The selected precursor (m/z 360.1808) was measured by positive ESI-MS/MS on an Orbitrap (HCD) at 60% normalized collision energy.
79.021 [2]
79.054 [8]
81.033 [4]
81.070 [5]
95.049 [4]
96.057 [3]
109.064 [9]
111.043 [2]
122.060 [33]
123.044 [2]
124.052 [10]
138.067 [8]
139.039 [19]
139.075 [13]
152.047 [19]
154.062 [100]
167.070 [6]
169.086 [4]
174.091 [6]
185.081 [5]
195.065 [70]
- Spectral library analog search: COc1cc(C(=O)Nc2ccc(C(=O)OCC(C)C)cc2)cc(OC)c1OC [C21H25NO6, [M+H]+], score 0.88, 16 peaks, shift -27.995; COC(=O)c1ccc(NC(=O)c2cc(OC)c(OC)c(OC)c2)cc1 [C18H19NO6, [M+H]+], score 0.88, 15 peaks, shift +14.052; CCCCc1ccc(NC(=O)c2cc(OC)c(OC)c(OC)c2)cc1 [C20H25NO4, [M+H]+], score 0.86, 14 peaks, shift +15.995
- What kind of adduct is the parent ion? [M+H]+
- What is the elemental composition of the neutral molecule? C20H25NO5
- For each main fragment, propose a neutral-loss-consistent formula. 195.065 C10H11O4+, 154.062 C8H10O3+, 122.060 C7H8NO+
- Ring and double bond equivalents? 9
- Substructure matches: amide; phenol; methoxy; benzene ring
- SMILES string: COc1cc(C(=O)Nc2cc(C)c(O)cc2C(C)C)cc(OC)c1OC
